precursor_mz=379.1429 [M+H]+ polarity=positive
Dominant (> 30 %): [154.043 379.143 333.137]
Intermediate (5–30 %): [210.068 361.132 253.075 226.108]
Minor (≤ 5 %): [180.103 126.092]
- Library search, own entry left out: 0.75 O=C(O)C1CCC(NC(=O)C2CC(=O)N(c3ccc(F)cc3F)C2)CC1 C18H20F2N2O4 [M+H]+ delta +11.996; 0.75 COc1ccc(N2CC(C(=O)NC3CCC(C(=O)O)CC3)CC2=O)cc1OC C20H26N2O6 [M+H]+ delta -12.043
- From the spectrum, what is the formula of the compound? C19H23ClN2O4
- What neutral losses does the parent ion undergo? H2O (water) to 361.132; CH2O2 (formic acid (or H2O + CO)) to 333.137
- Structure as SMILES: CN1C(=O)CC(C(=O)NC2CCC(C(=O)O)CC2)C1c1cccc(Cl)c1
- Instrument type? Bruker timsTOF Pro 2
- Which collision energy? 20 eV
- CCS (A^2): 202.0
